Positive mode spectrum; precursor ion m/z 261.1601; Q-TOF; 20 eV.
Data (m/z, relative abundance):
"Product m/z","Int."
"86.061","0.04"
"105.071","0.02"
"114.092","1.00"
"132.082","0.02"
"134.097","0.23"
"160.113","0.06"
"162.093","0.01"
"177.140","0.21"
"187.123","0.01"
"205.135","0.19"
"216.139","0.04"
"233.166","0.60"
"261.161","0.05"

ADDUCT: [M+H]+
FORMULA: C15H20N2O2
SMILES: CCC(=O)N1CCCNC(=O)C1Cc1ccccc1
